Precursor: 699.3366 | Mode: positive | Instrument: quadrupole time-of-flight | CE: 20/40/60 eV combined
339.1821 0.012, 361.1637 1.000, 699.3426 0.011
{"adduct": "[2M+Na]+", "neutral_mass": "338.1743", "formula": "C19H22N4O2", "precursor_ion": "C38H44N8NaO4+"}
